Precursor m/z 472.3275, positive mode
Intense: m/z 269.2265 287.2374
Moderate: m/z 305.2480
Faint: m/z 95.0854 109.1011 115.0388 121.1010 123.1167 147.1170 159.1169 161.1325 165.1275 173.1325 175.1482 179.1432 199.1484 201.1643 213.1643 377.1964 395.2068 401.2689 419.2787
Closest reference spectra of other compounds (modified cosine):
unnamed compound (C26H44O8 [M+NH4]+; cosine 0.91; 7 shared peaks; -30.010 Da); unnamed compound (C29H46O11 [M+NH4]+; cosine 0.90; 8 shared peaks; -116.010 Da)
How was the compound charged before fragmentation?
[M+NH4]+
Possible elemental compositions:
C25H42O7 (+1.4 ppm), C19H44ClN6O2P (-3.3 ppm), C24H45F3S2 (+4.8 ppm); 35 CHNOPSFCl formulas within 5 ppm
Write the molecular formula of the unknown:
C25H42O7
Deduce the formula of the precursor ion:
C25H46NO7+
Product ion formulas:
401.2689 C25H37O4+, 305.2480 C20H33O2+, 287.2374 C20H31O+, 269.2265 C20H29+, 161.1325 C12H17+
Likely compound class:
Diterpenoids
Assigned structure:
C=C1C(OC2OCC(O)C(O)C2O)CC2C(C)(C)C(O)CCC2(C)C1CCC(C)=CCO
Which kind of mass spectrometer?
Orbitrap ID-X
Which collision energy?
NCE 20
